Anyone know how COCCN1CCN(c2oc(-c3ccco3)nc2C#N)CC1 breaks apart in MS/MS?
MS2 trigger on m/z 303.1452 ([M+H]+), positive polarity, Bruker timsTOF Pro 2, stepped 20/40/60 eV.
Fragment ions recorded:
strong (>30%): 271.120 [C14H15N4O2+] 303.146 [C15H19N4O3+]
medium (5-30%): 95.013 131.025 [C7H3N2O+] 159.020 [C8H3N2O2+] 244.102
weak (<5%): 84.081 [C5H10N+] 111.092 [C6H11N2+]
CCS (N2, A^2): 177.5
